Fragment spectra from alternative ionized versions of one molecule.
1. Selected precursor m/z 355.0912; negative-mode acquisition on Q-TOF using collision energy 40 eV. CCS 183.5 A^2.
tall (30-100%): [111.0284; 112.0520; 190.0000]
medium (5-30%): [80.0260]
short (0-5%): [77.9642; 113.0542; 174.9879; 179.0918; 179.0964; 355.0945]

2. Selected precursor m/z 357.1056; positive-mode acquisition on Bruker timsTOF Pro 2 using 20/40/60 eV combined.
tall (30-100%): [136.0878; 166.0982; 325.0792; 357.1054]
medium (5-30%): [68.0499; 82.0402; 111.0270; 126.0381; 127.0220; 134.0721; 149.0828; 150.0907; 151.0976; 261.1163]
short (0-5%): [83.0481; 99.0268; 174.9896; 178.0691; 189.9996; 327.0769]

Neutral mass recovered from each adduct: 356.0985 from 355.0912 as [M-H]-, 356.0983 from 357.1056 as [M+H]+.
Question: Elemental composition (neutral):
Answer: C14H20N4O3S2
Question: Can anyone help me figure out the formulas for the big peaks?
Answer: from the [M+H]+ precursor, 325.0792 C13H17N4O2S2+; 166.0982 C8H12N3O+; 151.0976 C7H11N4+; 136.0878 C7H10N3+; 111.0270 C6H7S+
Question: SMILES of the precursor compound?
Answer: COCc1nc2n(n1)CCCC2NS(=O)(=O)c1cc(C)c(C)s1
